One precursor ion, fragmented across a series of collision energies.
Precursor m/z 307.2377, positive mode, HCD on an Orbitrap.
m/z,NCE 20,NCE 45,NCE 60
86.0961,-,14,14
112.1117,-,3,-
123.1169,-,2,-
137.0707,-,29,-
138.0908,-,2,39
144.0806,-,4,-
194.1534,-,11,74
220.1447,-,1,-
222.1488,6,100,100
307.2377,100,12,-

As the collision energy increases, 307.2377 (C18H31N2O2+) gives way to 222.1488 (C13H20NO2+) as the dominant ion.
{"adduct": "[M+H]+", "formula": "C18H30N2O2", "smiles": "CC12CCC(C(=O)NCCN3CCCCC3)(CC1=O)C2(C)C"}
